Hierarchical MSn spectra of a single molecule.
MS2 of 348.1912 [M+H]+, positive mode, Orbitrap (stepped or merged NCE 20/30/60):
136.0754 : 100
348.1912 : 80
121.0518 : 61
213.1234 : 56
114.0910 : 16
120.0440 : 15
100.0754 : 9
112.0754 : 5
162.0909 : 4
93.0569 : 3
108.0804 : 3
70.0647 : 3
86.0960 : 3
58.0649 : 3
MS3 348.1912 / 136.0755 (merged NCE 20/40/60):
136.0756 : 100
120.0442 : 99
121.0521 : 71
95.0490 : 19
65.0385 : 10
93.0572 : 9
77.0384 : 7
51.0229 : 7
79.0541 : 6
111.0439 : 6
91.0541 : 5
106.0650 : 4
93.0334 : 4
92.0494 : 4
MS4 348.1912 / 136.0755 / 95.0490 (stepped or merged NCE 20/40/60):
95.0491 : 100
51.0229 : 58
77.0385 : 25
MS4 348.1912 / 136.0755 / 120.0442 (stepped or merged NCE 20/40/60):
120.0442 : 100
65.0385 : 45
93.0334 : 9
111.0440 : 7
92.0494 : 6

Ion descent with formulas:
C18H26N3O4+, minus C10H16N2O3 gives C8H10NO+, minus C2H3N gives C6H7O+
C18H26N3O4+, minus C10H16N2O3 gives C8H10NO+, minus CH4 gives C7H6NO+
FORMULA	C18H25N3O4
SMILES	N1(c2ccccc2OC)CC(C(=O)NCC2CN(C)CCO2)CC1=O
